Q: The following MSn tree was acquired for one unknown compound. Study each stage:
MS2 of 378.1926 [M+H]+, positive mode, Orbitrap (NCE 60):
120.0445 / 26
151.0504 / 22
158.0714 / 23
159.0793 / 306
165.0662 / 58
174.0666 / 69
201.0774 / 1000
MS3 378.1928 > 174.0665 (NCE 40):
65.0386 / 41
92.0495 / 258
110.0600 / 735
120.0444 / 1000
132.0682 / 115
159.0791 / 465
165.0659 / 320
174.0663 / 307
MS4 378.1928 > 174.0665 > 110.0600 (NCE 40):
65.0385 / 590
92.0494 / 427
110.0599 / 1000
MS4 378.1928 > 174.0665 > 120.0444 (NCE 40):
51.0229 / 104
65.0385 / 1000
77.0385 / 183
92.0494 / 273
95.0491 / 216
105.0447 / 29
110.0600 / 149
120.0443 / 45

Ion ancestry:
C21H24N5O2+ -(C12H16N2O)-> C9H8N3O+ -(C3N2)-> C6H8NO+
C21H24N5O2+ -(C12H16N2O)-> C9H8N3O+ -(C2H2N2)-> C7H6NO+
{"formula": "C21H23N5O2", "smiles": "CC1CN(C(=O)NCc2ccc(-n3ccnc3)nc2)CC(c2ccccc2)O1"}
